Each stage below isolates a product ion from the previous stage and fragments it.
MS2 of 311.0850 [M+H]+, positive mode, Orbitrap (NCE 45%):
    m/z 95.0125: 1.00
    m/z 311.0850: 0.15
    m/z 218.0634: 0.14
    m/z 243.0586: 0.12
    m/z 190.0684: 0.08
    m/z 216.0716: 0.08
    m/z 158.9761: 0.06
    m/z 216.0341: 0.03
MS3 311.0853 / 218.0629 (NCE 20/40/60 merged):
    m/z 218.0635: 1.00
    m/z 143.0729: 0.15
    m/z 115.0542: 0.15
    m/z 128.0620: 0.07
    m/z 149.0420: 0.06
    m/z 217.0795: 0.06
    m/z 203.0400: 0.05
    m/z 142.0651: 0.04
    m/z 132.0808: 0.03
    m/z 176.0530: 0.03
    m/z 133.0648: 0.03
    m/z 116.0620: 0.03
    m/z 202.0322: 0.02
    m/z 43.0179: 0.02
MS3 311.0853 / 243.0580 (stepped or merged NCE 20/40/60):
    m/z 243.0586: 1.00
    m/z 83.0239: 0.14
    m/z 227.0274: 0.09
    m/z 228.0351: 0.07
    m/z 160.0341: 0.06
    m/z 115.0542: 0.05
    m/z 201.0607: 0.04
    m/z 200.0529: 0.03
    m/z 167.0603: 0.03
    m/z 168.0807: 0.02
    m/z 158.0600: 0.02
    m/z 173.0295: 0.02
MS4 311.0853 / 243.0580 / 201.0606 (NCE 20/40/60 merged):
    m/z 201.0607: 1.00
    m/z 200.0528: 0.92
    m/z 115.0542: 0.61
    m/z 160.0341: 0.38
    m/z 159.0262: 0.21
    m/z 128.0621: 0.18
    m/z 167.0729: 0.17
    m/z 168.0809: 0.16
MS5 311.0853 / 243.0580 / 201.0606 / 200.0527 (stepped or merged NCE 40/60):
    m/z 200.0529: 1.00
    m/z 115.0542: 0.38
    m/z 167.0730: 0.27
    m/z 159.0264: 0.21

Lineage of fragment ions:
C17H15N2O2S+, minus C4H4O gives C13H11N2OS+, minus CNO gives C12H11NS+, minus H gives C12H10NS+
1. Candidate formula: C17H14N2O2S
2. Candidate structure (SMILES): Cn1c2c(sc1=NC(=O)c1ccco1)CCc1ccccc1-2
